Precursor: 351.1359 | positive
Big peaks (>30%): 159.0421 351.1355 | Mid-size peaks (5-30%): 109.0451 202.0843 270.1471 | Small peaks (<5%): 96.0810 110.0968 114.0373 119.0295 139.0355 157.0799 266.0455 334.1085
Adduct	[M+H]+
Neutral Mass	350.1276
Formula	C15H21F3N2O2S
Smiles	CC(N)C1CCCN(S(=O)(=O)Cc2cccc(C(F)(F)F)c2)C1
Instrument	Bruker timsTOF Pro 2
Collision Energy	stepped 20/40/60 eV
Ccs	176.0
